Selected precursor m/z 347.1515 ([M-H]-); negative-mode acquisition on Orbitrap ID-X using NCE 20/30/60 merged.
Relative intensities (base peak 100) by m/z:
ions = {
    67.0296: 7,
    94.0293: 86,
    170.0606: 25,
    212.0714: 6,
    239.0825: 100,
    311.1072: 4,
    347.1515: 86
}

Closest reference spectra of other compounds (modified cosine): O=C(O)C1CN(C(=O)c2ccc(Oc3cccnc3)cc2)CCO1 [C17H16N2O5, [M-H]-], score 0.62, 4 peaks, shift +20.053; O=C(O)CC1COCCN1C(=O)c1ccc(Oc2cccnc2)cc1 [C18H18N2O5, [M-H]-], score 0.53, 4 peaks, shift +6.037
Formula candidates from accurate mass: C20H20N4O2 (+0.4 ppm), C12H21F5N4O2 (+0.9 ppm), C19H24O6 (+4.3 ppm); 32 CHNOPSFCl formulas within 5 ppm
Candidate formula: C20H20N4O2
What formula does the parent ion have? C20H19N4O2-
Major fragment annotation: 239.0825 C14H11N2O2-, 170.0606 C11H8NO-, 94.0293 C5H4NO-
Functional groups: amide, benzene ring, pyridine, pyrazole
Suggested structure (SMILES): O=C(NC1CC(Cn2cccn2)C1)c1ccc(Oc2cccnc2)cc1
